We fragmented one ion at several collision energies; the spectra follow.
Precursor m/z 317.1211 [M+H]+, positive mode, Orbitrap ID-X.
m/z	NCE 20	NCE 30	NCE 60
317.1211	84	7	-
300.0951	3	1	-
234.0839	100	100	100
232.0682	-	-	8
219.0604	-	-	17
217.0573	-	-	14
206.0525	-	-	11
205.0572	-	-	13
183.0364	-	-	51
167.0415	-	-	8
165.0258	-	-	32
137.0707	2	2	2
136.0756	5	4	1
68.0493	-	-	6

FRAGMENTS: 234.0839 C12H10F2N3+; 217.0573 C12H7F2N2+; 206.0525 C10H6F2N3+; 205.0572 C11H7F2N2+; 165.0258 C8H3F2N2+
FORMULA: C16H14F2N4O
SMILES: Cc1cc(C2CCCN2c2cnc3cc(F)c(F)cc3n2)no1
